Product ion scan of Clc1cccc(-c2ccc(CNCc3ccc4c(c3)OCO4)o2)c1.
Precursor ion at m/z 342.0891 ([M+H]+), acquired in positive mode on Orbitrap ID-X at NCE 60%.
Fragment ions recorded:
{127.0540, 0.04; 128.0617, 0.50; 135.0437, 0.06; 138.9942, 0.08; 145.0645, 0.12; 163.0307, 0.07; 191.0256, 1.00}
